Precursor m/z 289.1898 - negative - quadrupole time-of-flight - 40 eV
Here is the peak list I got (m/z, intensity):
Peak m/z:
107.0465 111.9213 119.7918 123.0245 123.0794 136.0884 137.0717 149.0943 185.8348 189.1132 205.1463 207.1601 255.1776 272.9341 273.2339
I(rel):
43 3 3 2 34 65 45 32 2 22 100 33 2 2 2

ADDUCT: [M-H]-
NEUTRAL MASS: 290.1967
PRECURSOR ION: C13H21N8-
FRAGMENTS: 205.1463 C11H17N4-; 137.0717 C5H7N5-; 136.0884 C7H10N3-
FORMULA: C13H22N8
RDBE: 7
GROUPS: tertiary amine; piperidine
SMILES: CC(C)c1nc(C2CCCCN2Cc2nnnn2C)n[nH]1
